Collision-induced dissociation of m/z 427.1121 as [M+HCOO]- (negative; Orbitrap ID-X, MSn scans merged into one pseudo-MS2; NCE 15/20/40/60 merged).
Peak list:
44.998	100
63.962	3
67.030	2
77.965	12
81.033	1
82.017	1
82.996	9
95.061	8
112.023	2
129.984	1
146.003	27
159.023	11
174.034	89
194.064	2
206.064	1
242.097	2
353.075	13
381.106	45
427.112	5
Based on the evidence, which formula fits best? C16H22N4O3S2
Write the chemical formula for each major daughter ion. 381.106 C16H21N4O3S2-, 174.034 C5H8N3O2S-, 146.003 C3H4N3O2S-
Neutral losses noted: CH2O2 (formic acid from the adduct) to 381.106
Name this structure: 1-[(1-ETHYL-1H-IMIDAZOL-4-YL)SULFONYL]-N-[(THIOPHEN-2-YL)METHYL]PIPERIDINE-4-CARBOXAMIDE
SMILES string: CCn1cnc(S(=O)(=O)N2CCC(C(=O)NCc3cccs3)CC2)c1
